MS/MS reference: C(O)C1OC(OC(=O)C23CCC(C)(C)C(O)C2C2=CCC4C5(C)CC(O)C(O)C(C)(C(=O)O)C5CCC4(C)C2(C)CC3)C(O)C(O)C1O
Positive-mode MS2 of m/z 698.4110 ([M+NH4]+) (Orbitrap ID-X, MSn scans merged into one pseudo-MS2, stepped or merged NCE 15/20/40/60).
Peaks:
+++ (over 30%):
95.0853, 105.0697, 107.0852, 109.1009, 119.0853, 121.1010, 133.1010, 145.1011, 173.1324, 185.1324, 187.1483, 437.3055, 455.3157, 473.3268, 501.3211, 519.3309
